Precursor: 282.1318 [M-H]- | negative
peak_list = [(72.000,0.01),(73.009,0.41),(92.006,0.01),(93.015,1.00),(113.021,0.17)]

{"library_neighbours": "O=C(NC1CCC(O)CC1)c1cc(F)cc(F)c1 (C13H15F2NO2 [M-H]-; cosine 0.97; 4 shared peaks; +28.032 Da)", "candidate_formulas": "C12H20F3NO3 (-1.6 ppm), C15H19F2NO2 (+2.4 ppm), C8H22N5O4P (-6.6 ppm), C12H23F2NO2S (-9.5 ppm); 17 CHNOPSFCl formulas within 10 ppm", "formula": "C15H19F2NO2", "fragments": "113.021 C6H3F2-; 93.015 C6H2F-; 73.009 C6H-", "groups": "amide, methoxy, benzene ring, aryl fluoride", "smiles": "COC1C(C)C(NC(=O)c2cc(F)cc(F)c2)C1(C)C", "instrument": "Bruker timsTOF Pro 2", "collision_energy": "60 eV", "ccs": "166.1"}
